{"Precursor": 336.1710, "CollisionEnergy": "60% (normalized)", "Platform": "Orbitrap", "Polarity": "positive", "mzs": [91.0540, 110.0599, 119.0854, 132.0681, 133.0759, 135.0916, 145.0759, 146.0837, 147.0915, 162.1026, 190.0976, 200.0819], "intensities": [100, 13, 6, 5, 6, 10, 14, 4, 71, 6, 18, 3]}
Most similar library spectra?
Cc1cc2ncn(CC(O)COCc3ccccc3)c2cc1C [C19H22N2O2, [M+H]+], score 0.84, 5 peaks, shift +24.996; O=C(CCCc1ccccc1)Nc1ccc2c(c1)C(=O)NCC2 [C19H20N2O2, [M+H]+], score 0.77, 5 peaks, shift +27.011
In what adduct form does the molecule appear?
[M+H]+
Formula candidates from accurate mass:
C20H21N3O2 (+1.0 ppm), C15H24F3N3S (-1.7 ppm), C15H22ClN7 (+3.6 ppm); 20 CHNOPSFCl formulas within 5 ppm
Top-ranked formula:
C20H21N3O2
Composition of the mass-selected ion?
C20H22N3O2+
Major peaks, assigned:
190.0976 C10H12N3O+; 147.0915 C9H11N2+; 91.0540 C7H7+
What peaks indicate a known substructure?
91.0540 = benzyl/tropylium
In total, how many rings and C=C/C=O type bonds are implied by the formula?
12
Top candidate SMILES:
CCC(C(=O)Nc1c(C)nc2ccc(C)cn2c1=O)c1ccccc1
